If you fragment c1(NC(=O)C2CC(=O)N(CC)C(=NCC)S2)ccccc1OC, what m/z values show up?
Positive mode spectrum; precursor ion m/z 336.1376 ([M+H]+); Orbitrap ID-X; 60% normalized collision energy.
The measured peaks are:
185.075:34 176.071:14 161.048:9 157.043:100 129.012:11 98.024:16 71.060:14 55.018:9
